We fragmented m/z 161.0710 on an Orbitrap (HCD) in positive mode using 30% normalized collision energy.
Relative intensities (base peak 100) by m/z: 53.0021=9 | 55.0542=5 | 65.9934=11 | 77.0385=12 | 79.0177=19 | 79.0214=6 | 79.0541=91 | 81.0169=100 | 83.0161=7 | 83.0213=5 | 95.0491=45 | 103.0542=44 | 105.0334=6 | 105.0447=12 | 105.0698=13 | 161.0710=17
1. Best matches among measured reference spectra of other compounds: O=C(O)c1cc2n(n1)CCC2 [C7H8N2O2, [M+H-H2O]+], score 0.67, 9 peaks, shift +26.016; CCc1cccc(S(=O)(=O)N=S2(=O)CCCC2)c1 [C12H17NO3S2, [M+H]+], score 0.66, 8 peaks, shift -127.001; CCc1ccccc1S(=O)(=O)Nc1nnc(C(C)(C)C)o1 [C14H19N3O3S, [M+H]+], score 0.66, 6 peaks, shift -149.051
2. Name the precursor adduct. [M+H-H2O]+
3. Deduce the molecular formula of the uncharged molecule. C9H10N2O2
4. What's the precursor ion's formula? C9H9N2O+
5. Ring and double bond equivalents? 6
6. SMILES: O=C(O)c1cc2n(n1)CC1(CC1)C2
